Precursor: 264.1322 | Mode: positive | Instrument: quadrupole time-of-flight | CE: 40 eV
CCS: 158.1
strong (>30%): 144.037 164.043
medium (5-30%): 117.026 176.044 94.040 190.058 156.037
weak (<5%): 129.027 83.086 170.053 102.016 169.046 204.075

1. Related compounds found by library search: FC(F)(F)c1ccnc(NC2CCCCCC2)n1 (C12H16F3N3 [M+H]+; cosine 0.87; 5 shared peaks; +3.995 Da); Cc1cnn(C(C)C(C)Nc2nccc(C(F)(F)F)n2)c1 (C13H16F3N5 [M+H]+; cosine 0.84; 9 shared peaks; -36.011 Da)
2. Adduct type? [M+H]+
3. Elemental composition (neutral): C11H16F3N3O
4. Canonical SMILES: CC(C)CC(CO)Nc1nccc(C(F)(F)F)n1
